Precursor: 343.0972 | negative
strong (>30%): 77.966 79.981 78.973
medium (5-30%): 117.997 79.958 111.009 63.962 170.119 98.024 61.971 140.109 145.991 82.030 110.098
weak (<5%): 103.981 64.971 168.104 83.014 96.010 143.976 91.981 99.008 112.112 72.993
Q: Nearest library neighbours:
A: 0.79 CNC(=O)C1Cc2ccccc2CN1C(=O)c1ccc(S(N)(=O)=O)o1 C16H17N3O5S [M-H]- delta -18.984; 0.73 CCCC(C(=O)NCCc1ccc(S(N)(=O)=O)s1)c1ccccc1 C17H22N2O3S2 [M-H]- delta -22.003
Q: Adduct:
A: [M-H]-
Q: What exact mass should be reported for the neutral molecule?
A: 344.1042
Q: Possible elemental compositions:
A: C14H20N2O6S (+0.8 ppm), C17H16F4O3 (+2.7 ppm), C14H21ClN4O2S (-8.4 ppm), C14H27Cl2O3P (-8.7 ppm); 92 CHNOPSFCl formulas within 10 ppm
Q: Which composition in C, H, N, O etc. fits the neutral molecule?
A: C14H20N2O6S
Q: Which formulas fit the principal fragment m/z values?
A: 117.997 C3H4NO2S-, 79.981 H2NO2S-, 79.958 O3S-, 78.973 HNO2S-, 77.966 NO2S-
Q: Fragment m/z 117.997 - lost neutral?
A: C11H15NO4
Q: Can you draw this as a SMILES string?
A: CC1CCC(NC(=O)COC(=O)c2ccc(S(N)(=O)=O)o2)CC1
Q: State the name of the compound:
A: [(4-methylcyclohexyl)carbamoyl]methyl 5-sulfamoylfuran-2-carboxylate
Q: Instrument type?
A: Bruker timsTOF Pro 2
Q: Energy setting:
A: 60 eV
Q: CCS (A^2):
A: 178.0
